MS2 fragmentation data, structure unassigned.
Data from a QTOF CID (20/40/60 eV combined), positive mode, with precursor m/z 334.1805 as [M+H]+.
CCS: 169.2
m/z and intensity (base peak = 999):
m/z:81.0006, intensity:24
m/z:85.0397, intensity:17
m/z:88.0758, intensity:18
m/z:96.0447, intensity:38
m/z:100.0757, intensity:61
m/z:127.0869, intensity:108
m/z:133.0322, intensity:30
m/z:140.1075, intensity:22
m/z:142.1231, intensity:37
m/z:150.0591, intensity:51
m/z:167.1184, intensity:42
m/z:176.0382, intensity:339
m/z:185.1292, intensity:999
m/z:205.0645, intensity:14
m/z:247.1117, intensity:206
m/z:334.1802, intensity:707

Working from [M+H]+: M = 334.1805 - 1.0073 = 333.1732 Da.
Accurate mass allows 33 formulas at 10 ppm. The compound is C14H27N3O4S (+3.0 ppm, 3 rings plus double bonds).
Fragment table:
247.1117 C10H19N2O3S+, loss of morpholine (C4H9NO)
185.1292 C9H17N2O2+, loss of C5H11NO2S
176.0382 C6H10NO3S+, loss of C8H18N2O
167.1184 C9H15N2O+, loss of C5H13NO3S
150.0591 C5H12NO2S+, loss of C9H16N2O2
142.1231 C8H16NO+, loss of C6H12N2O3S
127.0869 C6H11N2O+, loss of C8H17NO3S
100.0757 C5H10NO+, loss of C9H18N2O3S; methylene-morpholinium
96.0447 C5H6NO+, loss of C9H22N2O3S
Fragment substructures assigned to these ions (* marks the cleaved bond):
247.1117 *CC(C)CNC(=O)N1CCC(S(C)(=O)=O)C1
185.1292 *C(=O)NCC(C)CN1CCOCC1
176.0382 *C(=O)N1CCC(S(C)(=O)=O)C1
167.1184 *CC(C)CNC(=O)N1CCC(*)C1
Record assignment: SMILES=CC(CNC(=O)N1CCC(S(C)(=O)=O)C1)CN1CCOCC1; formula=C14H27N3O4S
